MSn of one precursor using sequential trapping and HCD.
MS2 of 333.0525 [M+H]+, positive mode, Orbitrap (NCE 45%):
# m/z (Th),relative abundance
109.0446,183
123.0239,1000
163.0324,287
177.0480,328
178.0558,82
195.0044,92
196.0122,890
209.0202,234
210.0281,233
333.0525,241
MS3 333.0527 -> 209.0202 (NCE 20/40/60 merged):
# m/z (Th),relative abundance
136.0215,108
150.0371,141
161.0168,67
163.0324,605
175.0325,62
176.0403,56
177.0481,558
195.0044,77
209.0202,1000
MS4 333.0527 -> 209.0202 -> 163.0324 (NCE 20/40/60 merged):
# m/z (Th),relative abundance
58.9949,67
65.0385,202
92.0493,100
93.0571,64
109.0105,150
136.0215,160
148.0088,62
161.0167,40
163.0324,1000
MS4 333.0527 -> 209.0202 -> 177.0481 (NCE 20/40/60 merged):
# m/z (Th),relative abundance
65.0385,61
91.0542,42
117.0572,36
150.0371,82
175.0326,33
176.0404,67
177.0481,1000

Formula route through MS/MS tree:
C16H14FN2OS2+ -(C7H5FO)-> C9H9N2S2+ -(CH2S)-> C8H7N2S+
C16H14FN2OS2+ -(C7H5FO)-> C9H9N2S2+ -(S)-> C9H9N2S+
Q: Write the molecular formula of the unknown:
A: C16H13FN2OS2
Q: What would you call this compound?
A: 2-[(5,6-dimethylthieno[2,3-d]pyrimidin-4-yl)sulfanyl]-1-(2-fluorophenyl)ethanone
Q: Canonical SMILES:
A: Cc1sc2ncnc(SCC(=O)c3ccccc3F)c2c1C
